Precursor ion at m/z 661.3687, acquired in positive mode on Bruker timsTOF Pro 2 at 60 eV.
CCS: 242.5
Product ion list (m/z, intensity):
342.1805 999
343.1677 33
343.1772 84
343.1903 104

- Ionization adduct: [2M+Na]+
- Neutral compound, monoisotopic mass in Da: 319.1896
- What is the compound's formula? C17H25N3O3
